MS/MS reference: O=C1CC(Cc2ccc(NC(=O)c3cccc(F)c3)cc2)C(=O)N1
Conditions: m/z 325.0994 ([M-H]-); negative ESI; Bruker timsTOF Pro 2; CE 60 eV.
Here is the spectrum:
70.030 (21), 75.026 (2), 95.031 (3), 98.025 (100)
CCS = 182.1
